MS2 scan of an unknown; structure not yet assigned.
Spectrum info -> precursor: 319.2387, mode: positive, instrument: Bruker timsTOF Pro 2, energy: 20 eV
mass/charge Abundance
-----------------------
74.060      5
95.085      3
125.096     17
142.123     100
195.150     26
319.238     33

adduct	[M+H]+
formula	C19H30N2O2
smiles	O=C(NC1CCOC2(CCC2)C1)NC1CC2CC1C1CCCC21
